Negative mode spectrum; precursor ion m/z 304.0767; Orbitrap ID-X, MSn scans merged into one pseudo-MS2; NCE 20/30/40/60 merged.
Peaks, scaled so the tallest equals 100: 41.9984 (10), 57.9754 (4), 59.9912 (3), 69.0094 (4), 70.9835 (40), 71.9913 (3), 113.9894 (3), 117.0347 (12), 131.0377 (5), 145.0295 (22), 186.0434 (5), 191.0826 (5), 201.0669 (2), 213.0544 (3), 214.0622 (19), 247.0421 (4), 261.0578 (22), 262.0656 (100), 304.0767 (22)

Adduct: [M-H]-
Formula: C14H15N3O3S
Fragments: 262.0656 C12H12N3O2S-; 214.0622 C11H8N3O2-; 186.0434 C10H6N2O2-; 41.9984 CNO-
Smiles: COc1ccc(Cc2n[nH]c(SCC(C)=O)nc2=O)cc1
